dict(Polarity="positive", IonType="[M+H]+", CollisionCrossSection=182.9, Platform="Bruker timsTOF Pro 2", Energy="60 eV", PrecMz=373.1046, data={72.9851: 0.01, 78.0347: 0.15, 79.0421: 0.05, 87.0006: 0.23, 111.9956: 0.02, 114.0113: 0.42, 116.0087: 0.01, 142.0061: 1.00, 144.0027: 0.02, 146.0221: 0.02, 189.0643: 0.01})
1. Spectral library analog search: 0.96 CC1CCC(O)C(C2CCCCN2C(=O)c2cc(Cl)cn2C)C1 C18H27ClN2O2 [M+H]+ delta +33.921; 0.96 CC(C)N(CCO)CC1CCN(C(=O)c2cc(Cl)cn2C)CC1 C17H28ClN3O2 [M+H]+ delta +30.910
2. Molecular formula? C16H16ClF3N4O
3. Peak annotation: 142.0061 C6H5ClNO+
4. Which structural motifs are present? amide; pyridine; piperazine; trifluoromethyl; aryl chloride
5. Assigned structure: Cn1cc(Cl)cc1C(=O)N1CCN(c2ccc(C(F)(F)F)cn2)CC1
